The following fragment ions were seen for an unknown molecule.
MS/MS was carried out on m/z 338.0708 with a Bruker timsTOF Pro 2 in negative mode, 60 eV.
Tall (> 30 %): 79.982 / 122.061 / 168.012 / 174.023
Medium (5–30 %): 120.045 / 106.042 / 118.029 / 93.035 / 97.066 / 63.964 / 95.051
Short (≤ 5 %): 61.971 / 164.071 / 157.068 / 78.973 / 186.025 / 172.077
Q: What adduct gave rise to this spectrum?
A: [M-H]-
Q: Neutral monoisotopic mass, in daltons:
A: 339.0777
Q: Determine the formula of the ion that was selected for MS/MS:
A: C15H16NO6S-
Q: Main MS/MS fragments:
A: 174.023 C6H8NO3S-; 168.012 C7H6NO2S-; 122.061 C7H8NO-; 120.045 C7H6NO-; 79.982 H2NO2S-
Q: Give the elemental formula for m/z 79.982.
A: H2NO2S-
Q: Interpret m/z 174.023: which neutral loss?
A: C9H8O3
Q: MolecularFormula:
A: C15H17NO6S
Q: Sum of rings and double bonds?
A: 8
Q: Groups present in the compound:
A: carboxylic acid, sulfonamide, benzene ring, furan
Q: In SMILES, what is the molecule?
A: Cc1cc(S(=O)(=O)NCc2cccc(OCC(=O)O)c2)c(C)o1
